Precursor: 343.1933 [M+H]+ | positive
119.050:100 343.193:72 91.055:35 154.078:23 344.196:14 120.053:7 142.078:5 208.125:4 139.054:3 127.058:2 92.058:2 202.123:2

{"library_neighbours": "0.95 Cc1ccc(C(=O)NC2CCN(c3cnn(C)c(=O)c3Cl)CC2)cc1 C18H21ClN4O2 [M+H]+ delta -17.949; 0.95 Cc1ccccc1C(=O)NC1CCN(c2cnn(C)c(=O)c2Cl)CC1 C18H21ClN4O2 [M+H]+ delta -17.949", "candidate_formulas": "C10H26N6O7 (-0.8 ppm), C19H23FN4O (+1.3 ppm), C9H24F2N10S (-4.1 ppm); 42 CHNOPSFCl formulas within 10 ppm", "formula": "C19H23FN4O", "precursor_ion": "C19H24FN4O+", "fragments": "208.125 C11H15FN3+; 154.078 C7H9FN3+; 142.078 C6H9FN3+; 119.050 C8H7O+; 91.055 C7H7+", "smiles": "n1cnc(CC)c(F)c1N1CCC(NC(=O)c2ccccc2C)CC1", "name": "N-[1-(6-ethyl-5-fluoropyrimidin-4-yl)piperidin-4-yl]-2-methylbenzamide", "instrument": "Bruker timsTOF Pro 2", "collision_energy": "stepped 20/40/60 eV", "ccs": "185.0"}
